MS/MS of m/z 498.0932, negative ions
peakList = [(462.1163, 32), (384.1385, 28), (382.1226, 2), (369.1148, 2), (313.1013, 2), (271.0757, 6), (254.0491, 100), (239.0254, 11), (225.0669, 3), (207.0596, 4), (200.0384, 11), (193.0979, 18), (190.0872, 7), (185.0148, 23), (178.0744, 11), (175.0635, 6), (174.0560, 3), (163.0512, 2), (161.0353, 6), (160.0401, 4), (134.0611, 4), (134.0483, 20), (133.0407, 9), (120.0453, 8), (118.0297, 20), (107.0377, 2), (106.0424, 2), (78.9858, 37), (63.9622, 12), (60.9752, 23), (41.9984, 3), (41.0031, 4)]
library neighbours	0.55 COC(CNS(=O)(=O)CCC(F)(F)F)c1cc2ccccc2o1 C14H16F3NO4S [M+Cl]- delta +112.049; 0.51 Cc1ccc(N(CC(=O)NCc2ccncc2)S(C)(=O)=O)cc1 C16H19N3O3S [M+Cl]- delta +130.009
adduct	[M+Cl]-
neutral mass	463.1236
formula	C21H25N3O5S2
fragments	462.1163 C21H24N3O5S2-, 384.1385 C20H22N3O3S-, 200.0384 C8H10NO3S-, 193.0979 C10H13N2O2-, 118.0297 C7H4NO-, 78.9858 CH3O2S-, 63.9622 O2S-, 60.9752 CHOS-
smiles	COc1ccc(N(C(C)C(=O)NN=Cc2ccc(OC3CSC3)cc2)S(C)(=O)=O)cc1
instrument	Orbitrap ID-X, MSn scans merged into one pseudo-MS2
collision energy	stepped or merged NCE 15/20/40/60
